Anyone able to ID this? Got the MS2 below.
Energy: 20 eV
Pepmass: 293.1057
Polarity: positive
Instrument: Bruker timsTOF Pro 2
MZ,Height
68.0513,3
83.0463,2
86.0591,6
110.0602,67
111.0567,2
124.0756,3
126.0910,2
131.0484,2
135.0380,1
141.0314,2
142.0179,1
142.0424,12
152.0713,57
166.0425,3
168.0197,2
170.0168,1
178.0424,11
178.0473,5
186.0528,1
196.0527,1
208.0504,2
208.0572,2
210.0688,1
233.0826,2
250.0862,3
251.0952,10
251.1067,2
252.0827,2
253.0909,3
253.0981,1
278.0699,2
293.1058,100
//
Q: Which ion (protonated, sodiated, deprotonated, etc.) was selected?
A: [M+H]+
Q: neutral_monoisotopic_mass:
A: 292.0979
Q: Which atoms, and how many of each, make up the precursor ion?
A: C15H18ClN2O2+
Q: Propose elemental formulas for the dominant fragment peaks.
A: 251.0952 C13H16ClN2O+, 178.0424 C10H9ClN+, 152.0713 C8H10NO2+, 142.0424 C7H9ClN+, 110.0602 C6H8NO+
Q: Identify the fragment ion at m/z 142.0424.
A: C7H9ClN+
Q: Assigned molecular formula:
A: C15H17ClN2O2
Q: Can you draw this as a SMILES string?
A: C(CC(=O)Nc1ccc(C)cc1Cl)c1c(C)noc1C
